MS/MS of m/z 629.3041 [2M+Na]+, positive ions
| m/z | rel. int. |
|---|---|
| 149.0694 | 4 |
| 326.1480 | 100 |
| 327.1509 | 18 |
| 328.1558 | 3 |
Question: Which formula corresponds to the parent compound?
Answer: C16H21N3O3
Question: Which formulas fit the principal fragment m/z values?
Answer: 326.1480 C16H21N3NaO3+; 149.0694 C6H10N2NaO+
Question: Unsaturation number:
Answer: 8
Question: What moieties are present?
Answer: urea, benzene ring
Question: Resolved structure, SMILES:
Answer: C(C)Oc1ccccc1CNC(=O)NCc1cc(CC)no1
Question: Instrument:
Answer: Bruker timsTOF Pro 2
Question: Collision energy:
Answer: 20/40/60 eV combined
Question: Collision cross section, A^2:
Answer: 241.6
